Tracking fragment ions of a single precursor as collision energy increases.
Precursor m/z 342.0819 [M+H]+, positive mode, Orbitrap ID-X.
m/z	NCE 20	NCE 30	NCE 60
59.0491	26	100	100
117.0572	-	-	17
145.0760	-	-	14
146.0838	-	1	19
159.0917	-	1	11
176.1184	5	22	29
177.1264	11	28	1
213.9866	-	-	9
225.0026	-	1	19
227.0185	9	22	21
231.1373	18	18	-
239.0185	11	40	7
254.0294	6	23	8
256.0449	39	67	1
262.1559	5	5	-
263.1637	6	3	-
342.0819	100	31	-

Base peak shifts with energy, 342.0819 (C14H21BrN3O2+) first, then 59.0491 (C3H7O+) at the top of the ramp.
- What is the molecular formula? C14H20BrN3O2
- SMILES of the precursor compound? COC(C)C(=O)N1CCc2c(Br)cnc(N(C)C)c2C1
